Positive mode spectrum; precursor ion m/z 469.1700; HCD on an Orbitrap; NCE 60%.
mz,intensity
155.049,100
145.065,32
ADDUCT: [M+H]+
FORMULA: C27H24N4O2S
FRAGMENTS: 155.049 C11H7O+
GROUPS: amide; alcohol; tertiary amine; benzene ring; pyrrolidine; imidazole; thiazole
SMILES: O=C(Nc1ccccc1-c1cn2c(CN3CCC(O)C3)csc2n1)c1ccc2ccccc2c1
